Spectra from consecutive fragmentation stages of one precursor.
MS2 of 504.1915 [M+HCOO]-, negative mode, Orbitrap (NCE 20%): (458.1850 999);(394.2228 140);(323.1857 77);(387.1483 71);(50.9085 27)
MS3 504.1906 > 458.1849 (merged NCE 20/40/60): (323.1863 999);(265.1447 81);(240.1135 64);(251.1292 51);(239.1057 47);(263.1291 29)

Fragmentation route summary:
C23H30N5O6S- -(CH2O2)-> C22H28N5O4S-
{"formula": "C22H29N5O4S", "smiles": "CCNC(=O)Nc1ccc(-c2nc(N3CCOCC3C)c3c(n2)C(C)(C)S(=O)(=O)C3)cc1"}
